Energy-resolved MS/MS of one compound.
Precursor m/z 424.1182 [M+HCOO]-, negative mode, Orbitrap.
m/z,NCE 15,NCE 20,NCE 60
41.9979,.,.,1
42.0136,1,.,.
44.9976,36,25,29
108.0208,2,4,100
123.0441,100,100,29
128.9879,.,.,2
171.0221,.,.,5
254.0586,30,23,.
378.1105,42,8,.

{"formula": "C17H21N3O5S", "smiles": "c1c(S(=O)(=O)NCCOc2ccccc2OC)cn2c1C(=O)NCCC2"}
